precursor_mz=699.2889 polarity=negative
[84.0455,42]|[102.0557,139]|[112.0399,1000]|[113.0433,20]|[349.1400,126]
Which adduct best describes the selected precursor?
[2M-H]-
What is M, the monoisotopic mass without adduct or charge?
350.1478
So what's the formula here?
C17H22N2O6
Label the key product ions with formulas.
349.1400 C17H21N2O6-, 112.0399 C5H6NO2-, 102.0557 C4H8NO2-, 84.0455 C4H6NO-
Key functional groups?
carboxylic acid, amide, lactam, methoxy, benzene ring
Structure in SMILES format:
COc1cc(OC)cc(N2CC(C(=O)N(C)CCC(=O)O)CC2=O)c1
Which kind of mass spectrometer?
Bruker timsTOF Pro 2
CE:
60 eV
Collision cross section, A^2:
248.3
